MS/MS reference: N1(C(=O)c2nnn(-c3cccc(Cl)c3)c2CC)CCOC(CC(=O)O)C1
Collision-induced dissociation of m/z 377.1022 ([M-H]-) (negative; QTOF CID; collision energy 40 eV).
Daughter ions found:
126.011 27
163.019 14
168.046 7
178.043 100
204.022 16
206.037 16
206.049 39
232.030 4
CCS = 186.7
